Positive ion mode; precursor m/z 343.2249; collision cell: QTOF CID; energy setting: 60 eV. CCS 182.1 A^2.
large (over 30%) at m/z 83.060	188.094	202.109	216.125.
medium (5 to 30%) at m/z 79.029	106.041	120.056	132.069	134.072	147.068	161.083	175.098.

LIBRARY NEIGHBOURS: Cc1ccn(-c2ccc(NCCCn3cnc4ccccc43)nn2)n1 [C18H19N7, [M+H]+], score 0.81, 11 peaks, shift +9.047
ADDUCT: [M+H]+
NEUTRAL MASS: 342.2168
FORMULA: C18H26N6O
FRAGMENTS: 216.125 C11H14N5+, 188.094 C9H10N5+, 83.060 C4H7N2+
GROUPS: amide, pyrazole
SMILES: Cc1ccn(-c2ccc(N3CCCN(C(=O)C(C)(C)C)CC3)nn2)n1
NAME: 2,2-dimethyl-1-{4-[6-(3-methyl-1H-pyrazol-1-yl)pyridazin-3-yl]-1,4-diazepan-1-yl}propan-1-one
